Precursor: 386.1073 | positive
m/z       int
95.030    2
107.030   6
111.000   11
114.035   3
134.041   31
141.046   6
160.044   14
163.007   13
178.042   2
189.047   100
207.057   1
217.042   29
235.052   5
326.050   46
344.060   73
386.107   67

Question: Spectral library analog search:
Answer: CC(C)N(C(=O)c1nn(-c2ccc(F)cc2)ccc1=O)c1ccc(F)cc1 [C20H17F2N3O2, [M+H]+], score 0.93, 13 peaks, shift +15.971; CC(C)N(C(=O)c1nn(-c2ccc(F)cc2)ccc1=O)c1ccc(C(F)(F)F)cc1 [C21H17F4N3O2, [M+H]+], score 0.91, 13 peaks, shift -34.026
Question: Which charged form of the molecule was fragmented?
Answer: [M+H]+
Question: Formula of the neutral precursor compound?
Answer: C20H17ClFN3O2
Question: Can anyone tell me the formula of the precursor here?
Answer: C20H18ClFN3O2+
Question: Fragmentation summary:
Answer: 344.060 C17H12ClFN3O2+; 326.050 C17H10ClFN3O+
Question: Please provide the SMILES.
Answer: CC(C)N(C(=O)c1nn(-c2cccc(F)c2)ccc1=O)c1ccc(Cl)cc1
Question: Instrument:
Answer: Bruker timsTOF Pro 2
Question: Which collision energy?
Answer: stepped 20/40/60 eV
Question: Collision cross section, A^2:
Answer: 180.6
